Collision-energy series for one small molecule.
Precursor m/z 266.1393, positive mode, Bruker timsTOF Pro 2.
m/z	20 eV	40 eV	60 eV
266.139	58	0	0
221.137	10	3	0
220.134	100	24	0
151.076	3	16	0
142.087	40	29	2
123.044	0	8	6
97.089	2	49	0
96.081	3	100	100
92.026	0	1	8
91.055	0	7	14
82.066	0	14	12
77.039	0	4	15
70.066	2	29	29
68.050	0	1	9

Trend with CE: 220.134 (C13H18NO2+) dominant early, 96.081 (C6H10N+) dominant late.
Identify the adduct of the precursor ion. [M+H]+
Main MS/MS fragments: 220.134 C13H18NO2+; 151.076 C9H11O2+; 142.087 C7H12NO2+; 97.089 C6H11N+; 96.081 C6H10N+; 91.055 C7H7+; 82.066 C5H8N+; 77.039 C6H5+
What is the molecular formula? C14H19NO4
Enter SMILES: COc1ccc(OCCN2CCCC2C(=O)O)cc1
